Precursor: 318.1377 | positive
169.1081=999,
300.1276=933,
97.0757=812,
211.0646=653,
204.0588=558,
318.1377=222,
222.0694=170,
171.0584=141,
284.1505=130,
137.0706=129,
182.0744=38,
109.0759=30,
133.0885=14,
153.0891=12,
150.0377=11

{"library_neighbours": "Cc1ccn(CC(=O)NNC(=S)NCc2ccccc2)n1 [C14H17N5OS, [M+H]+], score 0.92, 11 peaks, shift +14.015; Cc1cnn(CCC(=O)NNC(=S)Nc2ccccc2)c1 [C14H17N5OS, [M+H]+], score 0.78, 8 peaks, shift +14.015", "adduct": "[M+H]+", "neutral_mass": "317.1310", "formula": "C15H19N5OS", "name": "2-[(3,5-dimethyl-1H-pyrazol-1-yl)acetyl]-N-(3-methylphenyl)hydrazinecarbothioamide", "smiles": "c1(C)cc(C)n(CC(=O)NNC(=S)Nc2cccc(C)c2)n1", "instrument": "Orbitrap ID-X", "collision_energy": "15% (normalized)"}
